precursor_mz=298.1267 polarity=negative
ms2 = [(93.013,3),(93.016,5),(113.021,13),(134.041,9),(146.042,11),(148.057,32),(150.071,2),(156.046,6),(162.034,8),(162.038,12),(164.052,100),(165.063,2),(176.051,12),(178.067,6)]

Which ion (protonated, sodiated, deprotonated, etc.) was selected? [M-H]-
Formulas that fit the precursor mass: C15H19F2NO3 (+2.3 ppm), C13H19ClFN5 (+8.9 ppm), C14H21NO6 (-9.7 ppm); 28 CHNOPSFCl formulas within 10 ppm
Which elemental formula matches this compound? C15H19F2NO3
What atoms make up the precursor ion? C15H18F2NO3-
Write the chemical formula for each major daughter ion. 178.067 C10H9FNO-; 164.052 C9H7FNO-; 148.057 C9H7FN-; 134.041 C8H5FN-; 113.021 C6H3F2-
What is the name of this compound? 3-(2,5-difluorophenyl)-N-[(4-hydroxyoxan-4-yl)methyl]propanamide
Best-matching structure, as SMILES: O=C(CCc1cc(F)ccc1F)NCC1(O)CCOCC1
Instrument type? Bruker timsTOF Pro 2
Which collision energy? 40 eV
Collision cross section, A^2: 168.1
